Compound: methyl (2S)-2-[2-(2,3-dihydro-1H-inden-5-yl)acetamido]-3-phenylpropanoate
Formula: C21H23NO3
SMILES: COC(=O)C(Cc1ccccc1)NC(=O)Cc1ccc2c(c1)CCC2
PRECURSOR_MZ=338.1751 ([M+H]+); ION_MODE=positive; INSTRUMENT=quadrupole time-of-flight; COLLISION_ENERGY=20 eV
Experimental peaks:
338.1768; 0.074 C21H24NO3+ / 306.1495; 0.028 C20H20NO2+ / 278.1551; 0.186 C19H20NO+ / 180.1024; 1.000 C10H14NO2+ / 163.0766; 0.038 C10H11O2+ / 131.0863; 0.245 C10H11+ / 120.0811; 0.543 C8H10N+
